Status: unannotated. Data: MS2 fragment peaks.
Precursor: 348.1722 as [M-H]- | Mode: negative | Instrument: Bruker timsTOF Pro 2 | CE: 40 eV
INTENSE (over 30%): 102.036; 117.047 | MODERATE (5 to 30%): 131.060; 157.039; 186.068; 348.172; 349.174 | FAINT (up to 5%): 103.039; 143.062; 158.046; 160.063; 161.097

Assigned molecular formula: C21H23N3O2. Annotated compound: 2-[(4-cyanophenyl)amino]-N-[(4-phenyloxan-4-yl)methyl]acetamide. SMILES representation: c1cc(NCC(=O)NCC2(c3ccccc3)CCOCC2)ccc1C#N.
